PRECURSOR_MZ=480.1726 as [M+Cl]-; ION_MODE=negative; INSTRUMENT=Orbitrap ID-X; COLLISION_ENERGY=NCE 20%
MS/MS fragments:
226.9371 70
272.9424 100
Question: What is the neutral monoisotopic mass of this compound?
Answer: 445.2035
Question: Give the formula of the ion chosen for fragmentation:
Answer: C23H31ClN3O4S-
Question: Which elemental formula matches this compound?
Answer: C23H31N3O4S
Question: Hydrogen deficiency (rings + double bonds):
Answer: 10
Question: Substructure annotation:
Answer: amide; methoxy; aniline nitrogen; sulfonamide; benzene ring; piperazine
Question: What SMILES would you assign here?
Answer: COc1ccc(CCC(=O)NCCCS(=O)(=O)N2CCN(c3ccccc3)CC2)cc1
